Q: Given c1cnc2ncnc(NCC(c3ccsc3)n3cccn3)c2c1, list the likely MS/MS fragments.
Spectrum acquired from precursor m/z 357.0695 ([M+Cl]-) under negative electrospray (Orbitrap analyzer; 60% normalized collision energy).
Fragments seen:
67.0295|100 (C3H3N2-); 82.9955|37 (C4H3S-); 118.0403|11; 145.0511|55 (C7H5N4-); 253.0548|7 (C13H9N4S-); 281.0754|4
